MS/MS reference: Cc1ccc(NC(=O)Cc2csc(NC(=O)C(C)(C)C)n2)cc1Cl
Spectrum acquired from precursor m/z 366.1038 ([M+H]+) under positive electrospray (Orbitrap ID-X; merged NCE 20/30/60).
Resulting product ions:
x: [366.103,348.093,225.069,197.074,113.016,57.070]
y: [81,4,17,100,11,98]
label: ["C17H21ClN3O2S+","C17H19ClN3OS+","C10H13N2O2S+","C9H13N2OS+","C4H5N2S+","C4H9+"]
